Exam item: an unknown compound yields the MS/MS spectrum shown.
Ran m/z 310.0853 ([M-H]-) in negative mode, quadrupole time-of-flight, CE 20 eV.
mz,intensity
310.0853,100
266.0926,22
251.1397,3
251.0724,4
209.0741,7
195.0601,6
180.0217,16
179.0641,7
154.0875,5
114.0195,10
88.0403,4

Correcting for [M-H]-, the parent compound comes out at 310.0853 + 1.0073 = 311.0926 Da.
Mass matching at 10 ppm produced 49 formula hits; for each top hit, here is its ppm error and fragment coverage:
C15H18ClNO4 +0.5 ppm, 96%
C14H18NO5P +1.0 ppm, 96%
C12H20F2NO2PS +1.7 ppm, 96%
C9H19ClN5O3P +3.8 ppm, 96%
C9H13N9O2S +4.1 ppm, 96%
Equal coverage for C15H18ClNO4 and C14H18NO5P in the MS/MS; the formula we report is C15H18ClNO4 (+0.5 ppm, RDBE 7).
Given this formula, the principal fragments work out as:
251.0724 C13H14ClNO2-, loss of C2H3O2
209.0741 C12H14ClO-, loss of C3H3NO3
195.0601 C11H12ClO-, loss of C4H5NO3
180.0217 C9H7ClNO-, loss of C6H10O3
179.0641 C11H12Cl-, loss of C4H5NO4
154.0875 C8H12NO2-, loss of C7H5ClO2
114.0195 C4H4NO3-, loss of C11H13ClO
88.0403 C3H6NO2-, loss of C12H11ClO2
Structural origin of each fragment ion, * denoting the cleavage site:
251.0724 *N(C)C(=O)C1(c2ccccc2Cl)CCOCC1
195.0601 *C1(c2ccccc2Cl)CCOCC1
154.0875 *CN(C)C(=O)C1(*)CCOCC1
114.0195 *C(=O)N(C)CC(=O)O
So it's CN(CC(=O)O)C(=O)C1(c2ccccc2Cl)CCOCC1, which fits C15H18ClNO4.
